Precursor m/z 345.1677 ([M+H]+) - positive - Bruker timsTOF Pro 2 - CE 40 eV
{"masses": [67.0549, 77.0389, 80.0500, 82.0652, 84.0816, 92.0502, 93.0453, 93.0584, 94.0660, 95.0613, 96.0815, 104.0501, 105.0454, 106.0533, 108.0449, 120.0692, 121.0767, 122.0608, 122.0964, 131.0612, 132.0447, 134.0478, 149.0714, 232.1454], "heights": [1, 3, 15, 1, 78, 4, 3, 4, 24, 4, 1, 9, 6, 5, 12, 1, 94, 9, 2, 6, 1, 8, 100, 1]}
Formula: C16H20N6O3
Smiles: Cn1cc(C2CC2C(=O)N2CCCC(n3cc(C(=O)O)nn3)C2)cn1
